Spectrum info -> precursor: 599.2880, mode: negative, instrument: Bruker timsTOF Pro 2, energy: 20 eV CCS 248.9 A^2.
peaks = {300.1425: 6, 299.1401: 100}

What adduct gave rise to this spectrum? [2M-H]-
Write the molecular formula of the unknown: C17H20N2O3
Fragment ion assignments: 299.1401 C17H19N2O3-
